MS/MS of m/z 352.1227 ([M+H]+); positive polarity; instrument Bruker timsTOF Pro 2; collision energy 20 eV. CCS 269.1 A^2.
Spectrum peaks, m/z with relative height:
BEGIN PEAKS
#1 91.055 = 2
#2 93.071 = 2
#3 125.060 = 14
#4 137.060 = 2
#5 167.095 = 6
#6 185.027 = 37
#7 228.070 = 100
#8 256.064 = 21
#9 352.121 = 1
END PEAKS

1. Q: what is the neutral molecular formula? C17H21NO5S
2. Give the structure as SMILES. Cc1ccc(C2COCCN2S(=O)(=O)c2cc(C)ccc2OC)o1
